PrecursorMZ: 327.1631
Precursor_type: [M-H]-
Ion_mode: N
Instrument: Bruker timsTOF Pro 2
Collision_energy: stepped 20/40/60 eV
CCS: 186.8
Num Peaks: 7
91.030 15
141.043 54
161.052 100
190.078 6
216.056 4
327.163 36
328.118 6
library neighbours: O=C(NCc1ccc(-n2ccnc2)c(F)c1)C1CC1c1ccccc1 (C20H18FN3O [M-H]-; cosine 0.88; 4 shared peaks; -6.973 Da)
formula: C18H21FN4O
fragments: 190.078 C10H9FN3-; 161.052 C9H6FN2-; 91.030 C5H3N2-
smiles: O=C(NCc1ccc(-n2ccnc2)c(F)c1)NC(C1CC1)C1CC1
name: 3-(dicyclopropylmethyl)-1-{[3-fluoro-4-(1H-imidazol-1-yl)phenyl]methyl}urea
